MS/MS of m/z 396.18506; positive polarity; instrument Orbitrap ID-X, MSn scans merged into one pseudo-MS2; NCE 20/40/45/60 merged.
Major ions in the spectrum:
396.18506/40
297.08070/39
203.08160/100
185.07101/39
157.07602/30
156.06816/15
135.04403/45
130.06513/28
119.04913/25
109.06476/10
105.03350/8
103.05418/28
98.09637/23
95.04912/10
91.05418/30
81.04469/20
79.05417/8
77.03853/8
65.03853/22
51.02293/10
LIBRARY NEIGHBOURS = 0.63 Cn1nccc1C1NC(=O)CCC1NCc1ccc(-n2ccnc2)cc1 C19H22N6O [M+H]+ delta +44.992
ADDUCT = [M+H]+
FORMULA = C21H25N5OS
FRAGMENTS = 297.08070 C15H13N4OS+, 185.07101 C11H9N2O+, 157.07602 C10H9N2+
DIAGNOSTIC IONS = 105.03350 = benzoyl; 91.05418 = benzyl/tropylium
SMILES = CC1CCCN(Cc2csc(NC(=O)c3cccc(Cn4ccnc4)c3)n2)C1
